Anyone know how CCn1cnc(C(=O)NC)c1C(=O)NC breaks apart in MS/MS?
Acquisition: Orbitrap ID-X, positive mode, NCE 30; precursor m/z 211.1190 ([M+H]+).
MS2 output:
>30%: 180.0768 [C8H10N3O2+]. 5-30%: 137.0709 [C7H9N2O+], 151.0502 [C7H7N2O2+], 166.0975, 193.1086 [C9H13N4O+]. <5%: 211.1192 [C9H15N4O2+].
